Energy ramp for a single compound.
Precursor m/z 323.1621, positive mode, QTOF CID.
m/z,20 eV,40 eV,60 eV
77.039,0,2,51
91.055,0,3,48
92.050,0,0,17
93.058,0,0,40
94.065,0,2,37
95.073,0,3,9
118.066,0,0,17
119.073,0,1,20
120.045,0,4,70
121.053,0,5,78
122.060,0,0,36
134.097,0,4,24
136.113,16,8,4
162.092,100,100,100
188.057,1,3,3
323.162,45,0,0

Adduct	[M+H]+
Formula	C17H18N6O
Smiles	Cc1cc(C(=O)Nc2cnn(-c3ncccn3)c2)c(C)n1C1CC1
